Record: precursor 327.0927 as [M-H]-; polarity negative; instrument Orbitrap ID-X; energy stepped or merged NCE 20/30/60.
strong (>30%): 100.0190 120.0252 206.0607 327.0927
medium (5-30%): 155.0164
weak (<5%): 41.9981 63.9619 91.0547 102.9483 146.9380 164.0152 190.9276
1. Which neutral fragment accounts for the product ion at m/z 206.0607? C7H4FN
2. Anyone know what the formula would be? C21H13FN2O
3. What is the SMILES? N#Cc1ccc(C(=O)Nc2ccc3c(c2)Cc2ccccc2-3)c(F)c1
